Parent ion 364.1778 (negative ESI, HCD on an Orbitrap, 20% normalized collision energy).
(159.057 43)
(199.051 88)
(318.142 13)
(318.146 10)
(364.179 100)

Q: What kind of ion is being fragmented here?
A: [M-H]-
Q: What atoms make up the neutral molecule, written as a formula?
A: C20H23N5O2
Q: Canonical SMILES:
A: Cc1cc(C2CCCN(C(=O)Cn3cc(C(N)=O)c4ccccc43)C2)n[nH]1
